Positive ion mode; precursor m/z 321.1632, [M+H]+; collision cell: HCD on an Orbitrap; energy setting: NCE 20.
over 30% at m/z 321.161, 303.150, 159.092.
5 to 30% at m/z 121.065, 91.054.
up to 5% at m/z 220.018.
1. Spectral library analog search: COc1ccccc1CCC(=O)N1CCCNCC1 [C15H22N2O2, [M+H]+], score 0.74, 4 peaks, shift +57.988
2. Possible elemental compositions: C17H24N2O2S (+0.2 ppm), C12H19F3N6O (-4.1 ppm), C12H24F4N2OS (+4.3 ppm), C14H22F6O (-4.9 ppm), C15H29O3PS (-4.9 ppm); 15 CHNOPSFCl formulas within 5 ppm
3. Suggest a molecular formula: C17H24N2O2S
